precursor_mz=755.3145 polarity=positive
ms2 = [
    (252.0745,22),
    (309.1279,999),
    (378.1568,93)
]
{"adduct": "[2M+H]+", "neutral_mass": "377.1522", "formula": "C17H23N5O3S", "instrument": "Bruker timsTOF Pro 2", "collision_energy": "60 eV", "ccs": "259.4"}
